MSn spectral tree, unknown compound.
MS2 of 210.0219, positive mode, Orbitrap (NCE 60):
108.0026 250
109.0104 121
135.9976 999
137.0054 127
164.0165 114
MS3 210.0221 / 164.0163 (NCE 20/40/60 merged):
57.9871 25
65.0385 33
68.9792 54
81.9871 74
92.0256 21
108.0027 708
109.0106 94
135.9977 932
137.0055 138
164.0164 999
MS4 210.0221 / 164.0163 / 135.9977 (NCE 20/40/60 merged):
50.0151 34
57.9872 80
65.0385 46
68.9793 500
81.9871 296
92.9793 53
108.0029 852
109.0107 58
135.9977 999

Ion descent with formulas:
C9H8NO3S+, minus CH2O2 gives C8H6NOS+, minus CH2N gives C7H4OS+
Adduct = [M+H]+
Formula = C9H7NO3S
Smiles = O=C(O)Cn1sc2ccccc2c1=O
